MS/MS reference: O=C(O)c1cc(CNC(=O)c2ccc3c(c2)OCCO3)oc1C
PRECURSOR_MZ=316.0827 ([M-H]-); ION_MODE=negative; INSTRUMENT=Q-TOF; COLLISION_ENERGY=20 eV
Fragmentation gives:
178.052  0.11 "C9H8NO3-"
201.073  0.07
215.023  0.79
216.068  0.18 "C12H10NO3-"
243.053  0.33 "C13H9NO4-"
244.095  0.06
272.093  1.00 "C15H14NO4-"
316.085  0.31 "C16H14NO6-"
Ion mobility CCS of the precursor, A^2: 188.6
